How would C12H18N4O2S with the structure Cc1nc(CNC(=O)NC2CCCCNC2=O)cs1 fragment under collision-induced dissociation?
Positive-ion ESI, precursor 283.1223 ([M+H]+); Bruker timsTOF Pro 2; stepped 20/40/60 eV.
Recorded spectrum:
70.996 5
84.082 70
111.093 5
112.023 48
127.088 2
129.049 22
129.103 100
155.028 12
155.082 23
265.113 11
283.124 4
